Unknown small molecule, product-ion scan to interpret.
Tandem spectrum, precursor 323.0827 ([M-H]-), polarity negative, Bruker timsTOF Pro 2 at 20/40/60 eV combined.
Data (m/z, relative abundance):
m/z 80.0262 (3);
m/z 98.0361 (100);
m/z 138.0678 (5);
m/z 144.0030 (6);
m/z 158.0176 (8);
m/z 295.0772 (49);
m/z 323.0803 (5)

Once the [M-H]- adduct is accounted for, M = 323.0827 + 1.0073 = 324.0900 Da.
Formula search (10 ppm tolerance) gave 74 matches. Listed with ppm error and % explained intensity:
C13H14ClFN6O -0.6 ppm, 100%
C11H10F2N8O2 +1.5 ppm, 100%
C14H12N8S -1.8 ppm, 100%
C8H11F3N8O3 -2.0 ppm, 100%
C18H13FN2O3 -3.2 ppm, 100%
Fragment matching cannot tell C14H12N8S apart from C13H14ClFN6O; the correct formula is C13H14ClFN6O (-0.6 ppm, RDBE 9).
Breaking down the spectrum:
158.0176 C7H6ClFN-, loss of C6H7N5O
144.0030 C6H4ClFN-, loss of C7H9N5O
Explained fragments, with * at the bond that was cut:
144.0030 *N(*)c1ccc(Cl)c(F)c1
Our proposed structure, O=C(Cn1cnnn1)NC1CCN(c2ccc(Cl)c(F)c2)C1, matches the formula C13H14ClFN6O.
